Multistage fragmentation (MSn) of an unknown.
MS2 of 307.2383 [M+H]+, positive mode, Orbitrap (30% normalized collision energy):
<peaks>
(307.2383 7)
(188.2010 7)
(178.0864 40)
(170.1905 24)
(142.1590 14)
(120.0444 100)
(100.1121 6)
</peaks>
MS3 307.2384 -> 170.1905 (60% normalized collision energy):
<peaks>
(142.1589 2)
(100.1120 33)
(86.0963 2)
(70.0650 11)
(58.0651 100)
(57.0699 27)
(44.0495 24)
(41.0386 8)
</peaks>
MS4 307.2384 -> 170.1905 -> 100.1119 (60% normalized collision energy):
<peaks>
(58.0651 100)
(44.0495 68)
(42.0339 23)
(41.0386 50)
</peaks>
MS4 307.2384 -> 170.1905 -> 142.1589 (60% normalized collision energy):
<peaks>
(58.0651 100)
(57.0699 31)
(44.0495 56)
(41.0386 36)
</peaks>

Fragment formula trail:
C18H31N2O2+ -(C7H7NO2)-> C11H24N+ -(C5H10)-> C6H14N+
C18H31N2O2+ -(C7H7NO2)-> C11H24N+ -(C2H4)-> C9H20N+
FORMULA: C18H30N2O2
NAME: butacaine
SMILES: CCCCN(CCCC)CCCOC(=O)c1ccc(N)cc1
